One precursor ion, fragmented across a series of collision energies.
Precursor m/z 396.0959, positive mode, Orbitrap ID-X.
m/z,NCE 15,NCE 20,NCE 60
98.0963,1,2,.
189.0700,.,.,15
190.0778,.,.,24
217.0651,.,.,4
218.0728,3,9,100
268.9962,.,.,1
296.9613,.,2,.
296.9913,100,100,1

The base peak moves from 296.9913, C16H10BrO+, at the lowest energy to 218.0728, C16H10O+, at the highest.
Precursor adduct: [M+H]+. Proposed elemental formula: C22H22BrNO. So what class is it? Indanones. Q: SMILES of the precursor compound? O=C1C(=Cc2ccccc2)C(NC2CCCCC2)c2cc(Br)ccc21.
